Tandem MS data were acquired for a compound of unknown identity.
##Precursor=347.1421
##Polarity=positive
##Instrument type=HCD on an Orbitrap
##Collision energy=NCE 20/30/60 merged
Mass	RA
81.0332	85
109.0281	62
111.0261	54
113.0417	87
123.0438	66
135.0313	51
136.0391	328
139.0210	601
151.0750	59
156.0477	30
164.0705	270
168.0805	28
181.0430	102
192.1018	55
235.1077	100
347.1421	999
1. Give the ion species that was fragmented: [M+H]+
2. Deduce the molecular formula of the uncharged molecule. C18H22N2O3S
3. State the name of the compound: N'-(2,4-diethoxybenzylidene)-4,5-dimethyl-3-thiophenecarbohydrazide
4. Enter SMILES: CCOc1ccc(C=NNC(=O)c2csc(C)c2C)c(OCC)c1
